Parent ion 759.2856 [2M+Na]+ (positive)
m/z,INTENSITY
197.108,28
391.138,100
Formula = C19H20N4O4
Fragments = 391.138 C19H20N4NaO4+, 197.108 C13H13N2+
Smiles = O=C1NC(=O)C(CCC(=O)OCc2nn(-c3ccccc3)c3c2CCC3)N1
Instrument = Bruker timsTOF Pro 2
Collision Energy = stepped 20/40/60 eV
Ccs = 255.4
